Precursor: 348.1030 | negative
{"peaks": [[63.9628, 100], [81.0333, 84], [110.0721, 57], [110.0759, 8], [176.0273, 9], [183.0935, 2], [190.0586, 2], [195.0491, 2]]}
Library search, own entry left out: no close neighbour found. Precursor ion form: [M-H]-. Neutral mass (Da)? 349.1096. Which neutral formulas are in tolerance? C15H17FN5O2P (-0.3 ppm), C16H19N3O4S (+1.9 ppm), C15H21ClFNO5 (+3.0 ppm), C12H18F2N5O3P (-3.6 ppm); 85 CHNOPSFCl formulas within 10 ppm. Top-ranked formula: C16H19N3O4S. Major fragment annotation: 110.0721 C5H8N3-, 63.9628 O2S-. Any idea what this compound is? 4-[(1-ethyl-1H-pyrazol-4-yl)sulfamoyl]-5,6,7,8-tetrahydronaphthalene-2-carboxylic acid. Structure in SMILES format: CCn1cc(NS(=O)(=O)c2cc(C(=O)O)cc3c2CCCC3)cn1. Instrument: Bruker timsTOF Pro 2. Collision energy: 60 eV. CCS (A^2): 180.4.
